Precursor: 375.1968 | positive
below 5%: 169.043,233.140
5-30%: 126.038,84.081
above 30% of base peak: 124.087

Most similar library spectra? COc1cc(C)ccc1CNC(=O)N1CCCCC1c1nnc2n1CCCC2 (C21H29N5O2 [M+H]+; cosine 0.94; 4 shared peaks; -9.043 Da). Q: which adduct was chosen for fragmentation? [M+H]+. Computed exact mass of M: 374.1889. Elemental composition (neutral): C18H26N6OS. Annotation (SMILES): Cc1cnc(C(C)NC(=O)N2CCCCC2c2nnc3n2CCCC3)s1. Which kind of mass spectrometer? Bruker timsTOF Pro 2. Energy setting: 40 eV. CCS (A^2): 188.4.
